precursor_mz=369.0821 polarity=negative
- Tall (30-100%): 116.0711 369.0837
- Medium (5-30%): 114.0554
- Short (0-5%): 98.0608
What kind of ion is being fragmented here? [M-H]-. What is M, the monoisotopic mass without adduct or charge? 370.0892. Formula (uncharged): C16H23BrN2O3. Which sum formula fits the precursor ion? C16H22BrN2O3-. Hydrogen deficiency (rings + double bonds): 6. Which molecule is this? (2S,4S)-N-[4-(4-bromophenyl)butan-2-yl]-4-hydroxy-2-(hydroxymethyl)pyrrolidine-1-carboxamide. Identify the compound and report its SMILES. CC(CCc1ccc(Br)cc1)NC(=O)N1CC(O)CC1CO. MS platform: Bruker timsTOF Pro 2. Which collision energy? 20 eV. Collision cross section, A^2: 184.1.
